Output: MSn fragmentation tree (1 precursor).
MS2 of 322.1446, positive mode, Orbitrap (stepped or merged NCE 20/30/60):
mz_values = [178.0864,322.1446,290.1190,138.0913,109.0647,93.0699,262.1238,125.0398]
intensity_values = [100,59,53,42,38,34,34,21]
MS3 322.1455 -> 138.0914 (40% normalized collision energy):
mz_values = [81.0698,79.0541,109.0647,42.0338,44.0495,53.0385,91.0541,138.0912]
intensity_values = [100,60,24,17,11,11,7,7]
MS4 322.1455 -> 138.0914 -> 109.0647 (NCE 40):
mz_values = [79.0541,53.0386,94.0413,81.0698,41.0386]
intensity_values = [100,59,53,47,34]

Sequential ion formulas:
C17H21FNO4+ -(C9H9FO3)-> C8H12NO+ -(CH3N)-> C7H9O+
Fragmented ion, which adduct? [M+H]+
Chemical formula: C17H20FNO4
Connectivity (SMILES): COC(=O)C1CC12CCN(C(=O)COc1ccc(F)cc1)CC2
